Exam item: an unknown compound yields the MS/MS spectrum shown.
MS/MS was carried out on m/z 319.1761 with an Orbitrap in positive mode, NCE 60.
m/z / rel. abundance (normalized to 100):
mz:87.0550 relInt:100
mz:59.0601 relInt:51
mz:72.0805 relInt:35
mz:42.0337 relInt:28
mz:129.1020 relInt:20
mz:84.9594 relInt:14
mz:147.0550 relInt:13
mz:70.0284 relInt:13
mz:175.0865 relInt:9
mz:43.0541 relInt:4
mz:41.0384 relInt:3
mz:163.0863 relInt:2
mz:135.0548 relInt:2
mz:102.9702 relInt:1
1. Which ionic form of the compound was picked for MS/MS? [M+H]+
2. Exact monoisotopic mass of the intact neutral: 318.1692
3. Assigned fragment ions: 175.0865 C10H11N2O+; 147.0550 C8H7N2O+; 129.1020 C6H13N2O+; 87.0550 C3H7N2O+; 72.0805 C4H10N+; 70.0284 C3H4NO+; 59.0601 C2H7N2+; 42.0337 C2H4N+
4. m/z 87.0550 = C3H7N2O+
5. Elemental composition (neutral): C16H22N4O3
6. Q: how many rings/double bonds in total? 8
7. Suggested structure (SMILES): CCOc1ccc(-c2noc(CN(CC(N)=O)C(C)C)n2)cc1
